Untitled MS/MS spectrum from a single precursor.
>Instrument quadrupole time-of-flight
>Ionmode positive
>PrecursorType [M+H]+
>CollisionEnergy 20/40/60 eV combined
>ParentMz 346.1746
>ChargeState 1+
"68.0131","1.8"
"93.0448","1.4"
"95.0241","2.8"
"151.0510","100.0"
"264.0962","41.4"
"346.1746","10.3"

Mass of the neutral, [M+H]+ basis: 346.1746 - 1.0073 = 345.1673 Da
Taking C16H22F3N3O2 from the 47 candidates at 10 ppm (+2.6 ppm error, RDBE 6).
Going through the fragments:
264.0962 C10H13F3N3O2+, loss of C6H10
151.0510 C7H7N2O2+, loss of C9H16F3N
Substructures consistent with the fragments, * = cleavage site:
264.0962 *N(CCC(F)(F)F)C(=O)c1cc2n(n1)CCCO2
151.0510 *C(=O)c1cc2n(n1)CCCO2
Thus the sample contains N-cyclohexyl-N-(3,3,3-trifluoropropyl)-5H,6H,7H-pyrazolo[3,2-b][1,3]oxazine-2-carboxamide (C16H22F3N3O2), drawn as O=C(c1cc2n(n1)CCCO2)N(CCC(F)(F)F)C1CCCCC1.
